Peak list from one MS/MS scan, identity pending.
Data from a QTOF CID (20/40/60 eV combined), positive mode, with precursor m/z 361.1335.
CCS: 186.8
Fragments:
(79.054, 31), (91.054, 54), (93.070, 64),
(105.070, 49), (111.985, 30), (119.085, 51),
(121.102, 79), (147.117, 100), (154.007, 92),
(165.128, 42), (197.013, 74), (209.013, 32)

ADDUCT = [M+H]+
PRECURSOR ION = C17H21N4O3S+
FORMULA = C17H20N4O3S
GROUPS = amide; thiazole
SMILES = c1(-c2cscn2)nnc(C(=O)N2CC3(CCC3)C2C2CCOCC2)o1
NAME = 1-(oxan-4-yl)-2-[5-(1,3-thiazol-4-yl)-1,3,4-oxadiazole-2-carbonyl]-2-azaspiro[3.3]heptane
